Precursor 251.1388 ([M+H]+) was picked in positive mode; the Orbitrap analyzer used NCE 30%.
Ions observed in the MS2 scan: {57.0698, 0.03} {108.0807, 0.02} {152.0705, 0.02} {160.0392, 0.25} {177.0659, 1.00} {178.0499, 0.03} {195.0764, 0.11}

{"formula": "C13H18N2O3", "smiles": "Cc1ccc(C(=O)O)cc1NC(=O)NC(C)(C)C"}
